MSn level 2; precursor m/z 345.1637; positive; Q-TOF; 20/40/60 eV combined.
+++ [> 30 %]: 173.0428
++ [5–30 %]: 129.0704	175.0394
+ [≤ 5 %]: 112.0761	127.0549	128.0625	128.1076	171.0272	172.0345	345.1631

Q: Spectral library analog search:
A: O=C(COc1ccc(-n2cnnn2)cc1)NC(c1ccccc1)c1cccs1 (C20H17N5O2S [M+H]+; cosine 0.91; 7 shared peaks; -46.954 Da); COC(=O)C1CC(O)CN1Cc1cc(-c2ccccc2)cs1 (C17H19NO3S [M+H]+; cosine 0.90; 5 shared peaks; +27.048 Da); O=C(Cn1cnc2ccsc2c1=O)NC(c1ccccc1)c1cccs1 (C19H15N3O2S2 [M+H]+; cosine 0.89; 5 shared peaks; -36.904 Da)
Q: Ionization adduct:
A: [M+H]+
Q: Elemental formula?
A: C19H24N2O2S
Q: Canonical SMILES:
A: CC1CN(CC(=O)NC(c2ccccc2)c2cccs2)CC(C)O1
